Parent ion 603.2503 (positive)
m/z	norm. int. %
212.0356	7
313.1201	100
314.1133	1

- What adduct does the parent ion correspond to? [2M+Na]+
- Give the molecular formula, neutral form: C12H22N2O4S
- SMILES: CC1COCCN1C(=O)NCC1CCCCS1(=O)=O
- MS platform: Bruker timsTOF Pro 2
- Energy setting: 40 eV
- Collision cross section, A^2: 236.7
